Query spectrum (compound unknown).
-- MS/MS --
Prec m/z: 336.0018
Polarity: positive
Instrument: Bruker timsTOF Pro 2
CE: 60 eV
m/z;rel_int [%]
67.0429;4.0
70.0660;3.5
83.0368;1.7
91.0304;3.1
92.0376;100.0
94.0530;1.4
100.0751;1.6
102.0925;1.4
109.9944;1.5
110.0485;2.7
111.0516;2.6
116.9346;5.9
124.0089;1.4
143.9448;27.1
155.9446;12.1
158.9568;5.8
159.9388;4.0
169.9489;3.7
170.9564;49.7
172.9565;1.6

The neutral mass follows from [M+H]+ as 336.0018 - 1.0073 = 334.9945 Da.
The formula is C10H14BrN3O3S (+1.8 ppm, RDBE 5).
Interpretation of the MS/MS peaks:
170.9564 C5H4BrN2+, loss of C5H11NO3S
169.9489 C5H3BrN2+, loss of C5H12NO3S
155.9446 C5H3BrN+, loss of C5H12N2O3S
92.0376 C5H4N2+, loss of C5H11BrNO3S
91.0304 C5H3N2+, loss of C5H12BrNO3S
70.0660 C4H8N+, loss of C6H7BrN2O3S; pyrrolinium (proline/pyrrolidine immonium)
67.0429 C4H5N+, loss of C6H10BrN2O3S
Which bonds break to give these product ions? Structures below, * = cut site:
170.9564 *c1cc(Br)cnc1N
169.9489 *c1cc(Br)cnc1N
155.9446 *c1cc(Br)cnc1*
92.0376 *c1cnc(N)c(*)c1
Best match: 5-bromo-3-[(3-methoxypyrrolidin-1-yl)sulfonyl]pyridin-2-amine (C10H14BrN3O3S), SMILES Nc1ncc(Br)cc1S(=O)(=O)N1CCC(OC)C1
